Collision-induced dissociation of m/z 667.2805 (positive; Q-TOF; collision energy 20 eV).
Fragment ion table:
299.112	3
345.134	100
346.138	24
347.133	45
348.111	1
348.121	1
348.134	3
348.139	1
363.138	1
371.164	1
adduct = [2M+Na]+
formula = C17H23ClN2O2
